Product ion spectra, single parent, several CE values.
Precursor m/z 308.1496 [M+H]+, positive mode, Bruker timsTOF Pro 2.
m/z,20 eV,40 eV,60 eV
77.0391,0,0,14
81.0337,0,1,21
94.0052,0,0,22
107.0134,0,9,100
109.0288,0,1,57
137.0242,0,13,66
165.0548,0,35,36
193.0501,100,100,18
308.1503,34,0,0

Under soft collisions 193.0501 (C10H9O4+) leads; under hard collisions 107.0134 (C6H3O2+) leads.
{"formula": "C16H21NO5", "smiles": "COc1cc(C(=O)N2CC(C)OCC2C)cc2c1OCCO2"}
